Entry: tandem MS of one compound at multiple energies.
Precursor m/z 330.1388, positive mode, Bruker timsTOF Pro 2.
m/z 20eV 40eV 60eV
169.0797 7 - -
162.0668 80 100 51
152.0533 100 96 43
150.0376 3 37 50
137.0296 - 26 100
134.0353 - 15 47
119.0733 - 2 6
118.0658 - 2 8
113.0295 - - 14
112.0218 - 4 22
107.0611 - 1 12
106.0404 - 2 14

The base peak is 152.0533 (C8H10NS+) when the collision energy is low and 137.0296 (C7H7NS+) when it is high.
- Fragmented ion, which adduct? [M+H]+
- Assign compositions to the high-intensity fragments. 162.0668 C8H8N3O+, 152.0533 C8H10NS+, 150.0376 C8H8NS+, 137.0296 C7H7NS+, 134.0353 C6H4N3O+, 113.0295 C5H7NS+, 112.0218 C5H6NS+, 107.0611 C6H7N2+
- Which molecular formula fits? C16H19N5OS
- Structure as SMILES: Cc1csc(C(NC(=O)Nc2cnc(C3CC3)nc2)C2CC2)n1
